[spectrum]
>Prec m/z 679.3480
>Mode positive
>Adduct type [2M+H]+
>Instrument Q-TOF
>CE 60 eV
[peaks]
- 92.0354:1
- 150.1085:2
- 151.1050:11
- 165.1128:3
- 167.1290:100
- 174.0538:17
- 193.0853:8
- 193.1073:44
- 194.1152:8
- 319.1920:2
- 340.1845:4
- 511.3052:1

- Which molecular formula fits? C18H21N5O2
- Write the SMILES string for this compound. COc1ccc2[nH]c(C(=O)N3CCC(c4nncn4C)CC3)cc2c1
